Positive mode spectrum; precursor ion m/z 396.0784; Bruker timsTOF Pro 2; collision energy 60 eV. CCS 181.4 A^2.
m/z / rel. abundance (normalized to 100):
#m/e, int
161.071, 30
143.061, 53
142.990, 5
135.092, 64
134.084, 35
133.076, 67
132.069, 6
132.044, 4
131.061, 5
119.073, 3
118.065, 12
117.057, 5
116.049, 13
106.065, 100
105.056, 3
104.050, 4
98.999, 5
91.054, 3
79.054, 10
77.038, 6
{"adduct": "[M+H]+", "formula": "C17H18ClN3O4S", "smiles": "CCNC(=O)N1CCc2ccc(NS(=O)(=O)c3cccc(Cl)c3O)cc21"}
